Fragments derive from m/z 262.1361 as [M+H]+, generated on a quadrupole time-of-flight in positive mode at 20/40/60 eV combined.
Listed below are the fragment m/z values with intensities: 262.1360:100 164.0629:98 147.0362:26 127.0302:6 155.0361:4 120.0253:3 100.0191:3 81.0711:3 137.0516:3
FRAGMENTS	164.0629 C8H7FN3+; 147.0362 C8H4FN2+
FORMULA	C14H16FN3O
RDBE	8
SMILES	OC1CCC(Nc2ncnc3cccc(F)c23)CC1
